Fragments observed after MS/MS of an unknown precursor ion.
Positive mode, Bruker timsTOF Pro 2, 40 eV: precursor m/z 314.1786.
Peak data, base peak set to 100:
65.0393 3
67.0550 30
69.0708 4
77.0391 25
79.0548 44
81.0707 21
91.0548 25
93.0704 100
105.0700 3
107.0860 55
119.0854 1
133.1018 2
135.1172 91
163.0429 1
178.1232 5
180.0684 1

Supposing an [M+H]+ ion, M works out to 314.1786 - 1.0073 = 313.1713 Da.
Filtering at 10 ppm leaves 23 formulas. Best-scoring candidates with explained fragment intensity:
C14H21F2N5O -0.3 ppm, 100%
C16H27NO3S +0.5 ppm, 100%
C16H25ClFN3 -2.5 ppm, 100%
C17H20FN5 +3.4 ppm, 100%
C14H24FN5S -7.4 ppm, 100%
Equal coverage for C16H27NO3S and C17H20FN5 in the MS/MS; the formula we report is C16H27NO3S (+0.5 ppm, RDBE 4).
Interpretation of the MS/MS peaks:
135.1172 C10H15+, loss of C6H13NO3S
107.0860 C8H11+, loss of C8H17NO3S
93.0704 C7H9+, loss of C9H19NO3S
91.0548 C7H7+, loss of C9H21NO3S
79.0548 C6H7+, loss of C10H21NO3S
77.0391 C6H5+, loss of C10H23NO3S
67.0550 C5H7+, loss of C11H21NO3S
Interpreted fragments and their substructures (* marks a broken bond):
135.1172 *C1CC2CC1C1CCCC21
107.0860 *C1CC(*)C2CCCC12
67.0550 *C1CCCC1*
Best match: CC(C)CS(=O)(=O)CC(=O)NC1CC2CC1C1CCCC21 [C16H27NO3S]
